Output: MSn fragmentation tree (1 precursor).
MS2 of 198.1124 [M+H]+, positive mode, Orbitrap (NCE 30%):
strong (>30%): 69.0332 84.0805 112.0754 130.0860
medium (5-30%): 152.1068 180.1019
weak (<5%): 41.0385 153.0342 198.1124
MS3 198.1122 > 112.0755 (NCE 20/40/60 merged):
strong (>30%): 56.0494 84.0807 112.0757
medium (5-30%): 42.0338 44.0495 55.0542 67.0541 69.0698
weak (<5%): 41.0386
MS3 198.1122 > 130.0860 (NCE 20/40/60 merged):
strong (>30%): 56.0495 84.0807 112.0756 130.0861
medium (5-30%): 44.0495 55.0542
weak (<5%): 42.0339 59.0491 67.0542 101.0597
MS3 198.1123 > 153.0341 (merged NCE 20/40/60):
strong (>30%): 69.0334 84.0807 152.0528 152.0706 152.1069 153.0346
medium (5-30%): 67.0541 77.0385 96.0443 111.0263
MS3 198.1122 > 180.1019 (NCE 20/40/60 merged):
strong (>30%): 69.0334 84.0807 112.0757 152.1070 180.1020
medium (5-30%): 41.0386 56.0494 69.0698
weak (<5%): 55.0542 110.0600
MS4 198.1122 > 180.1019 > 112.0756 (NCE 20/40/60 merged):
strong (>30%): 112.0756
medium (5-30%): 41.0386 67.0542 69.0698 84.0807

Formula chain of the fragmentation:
C10H16NO3+ -(C4H6O2)-> C6H10NO+
C10H16NO3+ -(C4H4O)-> C6H12NO2+
C10H16NO3+ -(H2O)-> C10H14NO2+ -(C4H4O)-> C6H10NO+
1. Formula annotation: C10H15NO3
2. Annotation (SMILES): C(=O)(C1CC1)N1CCCC(C(=O)O)C1
